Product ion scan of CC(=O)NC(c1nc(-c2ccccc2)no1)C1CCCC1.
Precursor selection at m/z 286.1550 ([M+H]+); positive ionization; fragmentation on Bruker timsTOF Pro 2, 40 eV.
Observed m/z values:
77.039 26
79.055 55
81.071 279
98.097 999
119.061 55
140.108 54
147.056 23
CCS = 167.6
